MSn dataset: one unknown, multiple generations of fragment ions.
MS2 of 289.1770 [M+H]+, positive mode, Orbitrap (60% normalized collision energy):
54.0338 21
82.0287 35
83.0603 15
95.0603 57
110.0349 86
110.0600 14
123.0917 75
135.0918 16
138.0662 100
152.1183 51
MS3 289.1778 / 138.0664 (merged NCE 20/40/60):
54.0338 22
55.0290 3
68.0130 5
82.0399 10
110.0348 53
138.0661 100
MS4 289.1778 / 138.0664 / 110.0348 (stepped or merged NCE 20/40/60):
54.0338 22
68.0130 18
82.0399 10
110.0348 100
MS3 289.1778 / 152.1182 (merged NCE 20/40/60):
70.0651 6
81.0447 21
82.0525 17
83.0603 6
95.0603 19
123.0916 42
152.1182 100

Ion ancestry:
C14H21N6O+, minus C8H13N3 gives C6H8N3O+, minus C2H4 gives C4H4N3O+
C14H21N6O+, minus C6H7N3O gives C8H14N3+
Empirical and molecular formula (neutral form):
C14H20N6O
Structure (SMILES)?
CCn1cc(CC(=O)N2CCCC(c3ncc[nH]3)C2)nn1
